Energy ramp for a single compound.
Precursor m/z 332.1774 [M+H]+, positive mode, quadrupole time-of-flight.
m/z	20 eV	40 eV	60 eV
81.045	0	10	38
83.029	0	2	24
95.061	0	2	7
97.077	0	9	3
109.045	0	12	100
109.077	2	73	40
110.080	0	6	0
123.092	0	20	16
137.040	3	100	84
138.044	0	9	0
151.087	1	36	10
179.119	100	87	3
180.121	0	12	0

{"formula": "C18H22FN3O2", "smiles": "CCn1cc(C2OCCCC2NC(=O)c2cc(C)ccc2F)cn1"}
